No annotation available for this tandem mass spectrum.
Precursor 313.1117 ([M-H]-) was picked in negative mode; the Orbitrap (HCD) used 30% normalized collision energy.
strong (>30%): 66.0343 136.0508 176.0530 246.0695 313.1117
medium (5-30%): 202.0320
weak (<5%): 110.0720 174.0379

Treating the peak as [M-H]- leaves a neutral of 313.1117 + 1.0073 = 314.1190 Da.
Accurate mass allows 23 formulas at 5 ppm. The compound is C16H18N4OS (-3.7 ppm, 10 rings plus double bonds).
Proposed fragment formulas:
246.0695 C12H12N3OS-, loss of C4H5N
202.0320 C11H8NOS-, loss of C5H9N3
176.0530 C10H10NS-, loss of C6H7N3O
174.0379 C10H8NS-, loss of C6H9N3O
136.0508 C6H6N3O-, loss of C10H11NS
110.0720 C5H8N3-, loss of C11H9NOS
66.0343 C4H4N-, loss of C12H13N3OS
Substructure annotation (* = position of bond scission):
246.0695 *C(CC(=O)Nc1c(C)n[nH]c1C)c1ccsc1
202.0320 *C(=O)CC(c1ccsc1)n1cccc1
176.0530 *CC(c1ccsc1)n1cccc1
174.0379 *CC(c1ccsc1)n1cccc1
Assigned: EiM08-39301 / C16H18N4OS / Cc1n[nH]c(C)c1NC(=O)CC(c1ccsc1)n1cccc1
